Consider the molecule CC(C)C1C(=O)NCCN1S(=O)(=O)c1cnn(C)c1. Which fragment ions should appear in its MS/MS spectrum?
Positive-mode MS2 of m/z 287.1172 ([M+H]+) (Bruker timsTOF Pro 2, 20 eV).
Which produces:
**Intense (> 30 %)** 259.1233 [C10H19N4O2S+]
**Moderate (5–30 %)** 114.1157 [C6H14N2+] / 177.0699 [C6H13N2O2S+] / 188.0497 [C6H10N3O2S+]
**Faint (≤ 5 %)** 145.0075 [C4H5N2O2S+] / 287.1181 [C11H19N4O3S+]
